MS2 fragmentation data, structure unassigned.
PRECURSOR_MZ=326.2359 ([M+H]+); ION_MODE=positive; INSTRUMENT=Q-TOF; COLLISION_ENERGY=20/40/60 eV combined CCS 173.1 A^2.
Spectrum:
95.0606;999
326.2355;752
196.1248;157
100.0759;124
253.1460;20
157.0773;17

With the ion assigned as [M+H]+, the free molecule has mass 326.2359 - 1.0073 = 325.2286.
Formula: C16H28FN5O, +2.6 ppm, RDBE 5 (one of 10 candidates at 10 ppm).
Working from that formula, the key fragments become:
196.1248 C10H15FN3+, loss of C6H14N2O
100.0759 C5H10NO+, loss of C11H19FN4
95.0606 C5H7N2+, loss of C11H22FN3O
Substructure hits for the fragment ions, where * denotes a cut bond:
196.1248 *CC1CC(F)CN1Cc1ccnn1C
100.0759 *C(=O)N(C)C(C)C
95.0606 *Cc1ccnn1C
Output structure CC(C)N(C)C(=O)N(C)CC1CC(F)CN1Cc1ccnn1C, formula C16H28FN5O.
